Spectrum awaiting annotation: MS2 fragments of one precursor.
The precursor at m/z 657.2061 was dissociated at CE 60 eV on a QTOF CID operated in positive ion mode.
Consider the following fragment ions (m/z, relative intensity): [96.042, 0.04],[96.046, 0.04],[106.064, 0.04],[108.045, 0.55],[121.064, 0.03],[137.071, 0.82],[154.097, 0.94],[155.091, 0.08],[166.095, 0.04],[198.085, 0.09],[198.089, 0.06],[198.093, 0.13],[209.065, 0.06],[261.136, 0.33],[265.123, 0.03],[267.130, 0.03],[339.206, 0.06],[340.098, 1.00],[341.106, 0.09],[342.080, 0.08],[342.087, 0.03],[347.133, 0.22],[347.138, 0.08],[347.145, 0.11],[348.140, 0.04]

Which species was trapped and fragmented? [2M+Na]+. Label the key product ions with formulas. 340.098 C17H19NNaO3S+, 209.065 C11H13O2S+, 198.089 C11H13NNaO+, 121.064 C8H9O+, 108.045 C6H6NO+. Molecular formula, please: C17H19NO3S. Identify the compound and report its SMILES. CCC(CNC(=O)c1ccc(C)s1)(C(=O)O)c1ccccc1.
